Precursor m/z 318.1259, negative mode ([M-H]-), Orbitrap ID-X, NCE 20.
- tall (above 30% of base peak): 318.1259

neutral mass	319.1332
candidate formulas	C16H18FN3O3 (-0.1 ppm), C12H22F4NO2P (+2.3 ppm), C11H22ClN7S (-4.4 ppm); 21 CHNOPSFCl formulas within 5 ppm
formula	C16H18FN3O3
rdbe	9
